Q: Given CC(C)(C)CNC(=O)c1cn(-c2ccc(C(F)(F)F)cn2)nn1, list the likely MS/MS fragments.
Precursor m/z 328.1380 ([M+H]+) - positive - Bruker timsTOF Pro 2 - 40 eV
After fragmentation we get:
{"Mz": [126.016, 146.022, 163.049, 167.042, 186.041, 187.049, 189.028, 201.065, 213.028, 230.055], "rel": [0.04, 0.46, 0.02, 0.05, 0.06, 1.00, 0.14, 0.02, 0.08, 0.07], "annotation": ["", "C6H3F3N+", "", "", "C8H4N5O+", "", "", "", "", ""]}
